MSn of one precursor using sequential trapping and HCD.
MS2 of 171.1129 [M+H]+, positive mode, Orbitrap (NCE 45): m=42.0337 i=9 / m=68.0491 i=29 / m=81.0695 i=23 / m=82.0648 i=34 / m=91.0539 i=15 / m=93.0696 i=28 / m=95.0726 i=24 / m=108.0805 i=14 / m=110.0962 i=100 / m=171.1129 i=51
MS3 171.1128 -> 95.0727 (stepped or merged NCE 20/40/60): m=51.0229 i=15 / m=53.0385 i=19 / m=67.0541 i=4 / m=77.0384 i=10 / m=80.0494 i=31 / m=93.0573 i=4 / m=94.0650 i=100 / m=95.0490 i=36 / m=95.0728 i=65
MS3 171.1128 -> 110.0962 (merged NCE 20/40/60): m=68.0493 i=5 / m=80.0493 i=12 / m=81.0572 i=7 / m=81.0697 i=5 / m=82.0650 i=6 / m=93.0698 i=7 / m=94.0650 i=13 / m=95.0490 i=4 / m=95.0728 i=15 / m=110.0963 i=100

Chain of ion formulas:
C8H15N2O2+ -(C2H6NO2)-> C6H9N+
C8H15N2O2+ -(CH3NO2)-> C7H12N+
{"formula": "C8H14N2O2", "smiles": "NC1(C(=O)O)CN2CCC1CC2"}
